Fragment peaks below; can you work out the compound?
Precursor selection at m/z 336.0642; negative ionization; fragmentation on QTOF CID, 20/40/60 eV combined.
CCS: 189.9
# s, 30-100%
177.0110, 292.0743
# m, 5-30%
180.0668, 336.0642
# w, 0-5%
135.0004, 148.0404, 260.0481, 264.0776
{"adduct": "[M-H]-", "neutral_losses": "CO2 (carbon dioxide) to 292.0743", "formula": "C16H16ClNO5", "smiles": "COCCN(CC(=O)O)C(=O)c1ccc(-c2ccccc2Cl)o1"}
